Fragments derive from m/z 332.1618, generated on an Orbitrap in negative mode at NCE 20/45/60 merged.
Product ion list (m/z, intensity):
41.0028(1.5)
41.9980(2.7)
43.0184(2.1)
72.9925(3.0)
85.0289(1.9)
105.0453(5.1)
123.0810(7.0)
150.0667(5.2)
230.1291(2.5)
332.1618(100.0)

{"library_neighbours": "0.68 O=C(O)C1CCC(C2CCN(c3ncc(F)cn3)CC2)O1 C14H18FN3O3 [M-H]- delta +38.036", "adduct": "[M-H]-", "neutral_mass": "333.1689", "formula": "C17H23N3O4", "precursor_ion": "C17H22N3O4-", "fragments": "150.0667 C7H8N3O-; 123.0810 C8H11O-; 105.0453 C6H5N2-", "smiles": "O=C(O)C1CCC(C2CCN(C(=O)c3cnc4n3CCC4)CC2)O1"}
